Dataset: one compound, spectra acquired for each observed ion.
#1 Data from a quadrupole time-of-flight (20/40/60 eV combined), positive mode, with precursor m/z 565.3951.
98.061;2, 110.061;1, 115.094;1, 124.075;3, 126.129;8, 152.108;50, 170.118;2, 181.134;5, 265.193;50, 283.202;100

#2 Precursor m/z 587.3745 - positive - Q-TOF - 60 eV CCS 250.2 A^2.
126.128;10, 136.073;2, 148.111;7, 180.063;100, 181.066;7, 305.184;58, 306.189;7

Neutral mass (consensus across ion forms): 282.1939 from 565.3951 as [2M+H]+, 282.1926 from 587.3745 as [2M+Na]+
Molecular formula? C15H26N2O3
Assigned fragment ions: from the [2M+H]+ precursor, 283.202 C15H27N2O3+; 265.193 C15H25N2O2+; 181.134 C10H17N2O+; 152.108 C9H14NO+; 126.129 C8H16N+
Give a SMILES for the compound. CC(C)C(CNC(=O)N1CCC(C2CC2)CC1)C(=O)O
